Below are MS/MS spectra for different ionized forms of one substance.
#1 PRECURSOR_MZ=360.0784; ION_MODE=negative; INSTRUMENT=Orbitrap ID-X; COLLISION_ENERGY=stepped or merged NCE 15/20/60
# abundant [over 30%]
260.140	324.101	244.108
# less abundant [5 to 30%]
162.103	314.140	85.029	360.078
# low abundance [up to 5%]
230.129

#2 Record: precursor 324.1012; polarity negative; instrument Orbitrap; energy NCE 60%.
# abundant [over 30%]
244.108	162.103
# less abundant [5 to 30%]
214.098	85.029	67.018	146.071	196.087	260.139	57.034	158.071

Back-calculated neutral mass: 325.1090 from 360.0784 as [M+Cl]-, 325.1085 from 324.1012 as [M-H]-.
Q: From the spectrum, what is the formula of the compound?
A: C14H19N3O4S
Q: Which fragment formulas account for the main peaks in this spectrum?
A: from the [M-H]- precursor, 244.108 C13H14N3O2-; 214.098 C12H12N3O-; 162.103 C9H12N3-; 85.029 C4H5O2-; 67.018 C4H3O-
Q: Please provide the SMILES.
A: Cc1cc2c(cc1NC(=O)C1CCOC1)N(C)S(=O)(=O)N2C
